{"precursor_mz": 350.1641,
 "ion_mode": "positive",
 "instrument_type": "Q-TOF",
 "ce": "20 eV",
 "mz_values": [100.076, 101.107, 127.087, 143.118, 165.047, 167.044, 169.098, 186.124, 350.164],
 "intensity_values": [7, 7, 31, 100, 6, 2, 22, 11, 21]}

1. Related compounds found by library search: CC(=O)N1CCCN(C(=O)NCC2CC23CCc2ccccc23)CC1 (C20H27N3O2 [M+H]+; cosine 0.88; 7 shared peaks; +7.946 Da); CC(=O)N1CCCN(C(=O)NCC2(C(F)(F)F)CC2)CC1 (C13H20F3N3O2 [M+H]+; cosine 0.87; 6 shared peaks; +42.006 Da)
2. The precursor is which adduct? [M+H]+
3. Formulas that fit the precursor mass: C17H29Cl2NO2 (-2.0 ppm), C24H19N3 (-3.1 ppm), C18H24ClN3O2 (+3.2 ppm); 52 CHNOPSFCl formulas within 10 ppm
4. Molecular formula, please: C18H24ClN3O2
5. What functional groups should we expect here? amide, urea, benzene ring, aryl chloride
6. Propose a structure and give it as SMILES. CC(=O)N1CCCN(C(=O)NCC2(c3ccc(Cl)cc3)CC2)CC1
